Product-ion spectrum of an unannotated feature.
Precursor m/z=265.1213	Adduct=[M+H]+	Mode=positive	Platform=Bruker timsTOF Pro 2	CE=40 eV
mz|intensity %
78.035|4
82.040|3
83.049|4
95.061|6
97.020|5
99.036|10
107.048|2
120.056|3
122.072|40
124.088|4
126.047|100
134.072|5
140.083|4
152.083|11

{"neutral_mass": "264.1135", "precursor_ion": "C11H14FN6O+", "fragments": "152.083 C7H10N3O+, 126.047 C5H5FN3+, 99.036 C4H4FN2+", "formula": "C11H13FN6O", "rdbe": "8", "groups": "aniline nitrogen; pyrimidine; aryl fluoride", "smiles": "Fc1cnc(NCC2CCOC2c2ncn[nH]2)nc1"}
